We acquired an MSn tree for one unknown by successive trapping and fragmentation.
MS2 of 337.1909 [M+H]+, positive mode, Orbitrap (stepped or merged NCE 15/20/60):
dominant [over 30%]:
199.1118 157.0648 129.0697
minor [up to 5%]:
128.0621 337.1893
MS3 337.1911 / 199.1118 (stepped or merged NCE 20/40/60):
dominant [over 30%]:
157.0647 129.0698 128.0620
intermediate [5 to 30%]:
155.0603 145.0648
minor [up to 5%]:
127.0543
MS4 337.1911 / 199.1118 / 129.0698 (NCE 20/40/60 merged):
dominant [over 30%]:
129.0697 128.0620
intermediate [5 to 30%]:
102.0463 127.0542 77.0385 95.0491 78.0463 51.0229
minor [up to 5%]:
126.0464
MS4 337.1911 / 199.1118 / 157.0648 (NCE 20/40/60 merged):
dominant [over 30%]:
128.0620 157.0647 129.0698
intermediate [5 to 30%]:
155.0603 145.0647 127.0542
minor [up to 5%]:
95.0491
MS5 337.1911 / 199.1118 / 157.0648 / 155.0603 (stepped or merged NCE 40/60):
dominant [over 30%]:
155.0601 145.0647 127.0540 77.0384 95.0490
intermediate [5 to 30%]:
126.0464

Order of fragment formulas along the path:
C21H25N2O2+, minus C7H10N2O gives C14H15O+, minus C4H6O gives C10H9+
C21H25N2O2+, minus C7H10N2O gives C14H15O+, minus C3H6 gives C11H9O+
Q: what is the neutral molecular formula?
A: C21H24N2O2
Q: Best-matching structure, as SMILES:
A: c1cc(OC(C)C)c(CNCCOc2ccccn2)c2ccccc12
